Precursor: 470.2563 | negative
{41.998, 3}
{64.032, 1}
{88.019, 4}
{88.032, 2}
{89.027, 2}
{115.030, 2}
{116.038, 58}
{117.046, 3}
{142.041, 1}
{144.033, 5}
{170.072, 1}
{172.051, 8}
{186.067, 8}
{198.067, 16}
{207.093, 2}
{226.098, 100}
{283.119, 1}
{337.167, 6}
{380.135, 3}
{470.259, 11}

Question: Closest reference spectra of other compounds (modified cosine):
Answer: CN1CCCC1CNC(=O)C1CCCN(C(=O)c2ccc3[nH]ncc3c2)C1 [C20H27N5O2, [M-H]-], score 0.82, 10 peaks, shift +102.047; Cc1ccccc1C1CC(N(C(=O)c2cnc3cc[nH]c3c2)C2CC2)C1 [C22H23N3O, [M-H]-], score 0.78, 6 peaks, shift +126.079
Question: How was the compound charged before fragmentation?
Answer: [M-H]-
Question: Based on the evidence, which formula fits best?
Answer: C28H33N5O2
Question: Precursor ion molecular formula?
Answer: C28H32N5O2-
Question: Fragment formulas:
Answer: 226.098 C13H12N3O-; 198.067 C11H8N3O-; 116.038 C7H4N2-
Question: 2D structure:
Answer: CC1Cc2ccccc2N1C1CCN(C(=O)C2CCCN(C(=O)c3ccc4[nH]ncc4c3)C2)CC1
Question: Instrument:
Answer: Orbitrap ID-X, MSn scans merged into one pseudo-MS2
Question: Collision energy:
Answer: stepped or merged NCE 20/40/60
